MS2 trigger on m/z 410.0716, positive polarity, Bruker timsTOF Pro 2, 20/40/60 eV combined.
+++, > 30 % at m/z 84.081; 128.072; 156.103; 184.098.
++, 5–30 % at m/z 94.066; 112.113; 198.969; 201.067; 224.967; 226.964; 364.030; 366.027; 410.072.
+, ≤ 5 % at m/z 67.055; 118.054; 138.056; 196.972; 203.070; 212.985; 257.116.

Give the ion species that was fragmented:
[M+H]+
What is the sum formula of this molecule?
C17H20BrN3O4
MS2 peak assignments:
364.030 C15H15BrN3O3+; 184.098 C9H14NO3+; 156.103 C8H14NO2+; 128.072 C6H10NO2+; 84.081 C5H10N+
What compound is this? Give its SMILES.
CCOC(=O)N1CCCC(C(=O)N2CC(=O)Nc3cc(Br)ccc32)C1
